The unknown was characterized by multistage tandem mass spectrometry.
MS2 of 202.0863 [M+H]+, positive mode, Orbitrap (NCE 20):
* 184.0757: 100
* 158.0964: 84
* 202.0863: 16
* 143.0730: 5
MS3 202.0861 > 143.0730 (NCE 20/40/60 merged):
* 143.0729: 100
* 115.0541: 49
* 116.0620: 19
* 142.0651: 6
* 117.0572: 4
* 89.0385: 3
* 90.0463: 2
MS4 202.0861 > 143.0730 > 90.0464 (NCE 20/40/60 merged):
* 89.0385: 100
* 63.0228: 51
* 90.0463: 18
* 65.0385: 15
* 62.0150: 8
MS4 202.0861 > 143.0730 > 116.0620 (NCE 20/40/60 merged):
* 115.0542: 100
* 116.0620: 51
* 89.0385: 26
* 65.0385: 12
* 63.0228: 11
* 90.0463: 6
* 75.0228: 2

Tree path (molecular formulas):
C12H12NO2+ -(C2H3O2)-> C10H9N+ -(C3H3N)-> C7H6+
C12H12NO2+ -(C2H3O2)-> C10H9N+ -(CHN)-> C9H8+
{"formula": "C12H11NO2", "smiles": "Cn1ccc(C(=O)O)c1-c1ccccc1"}
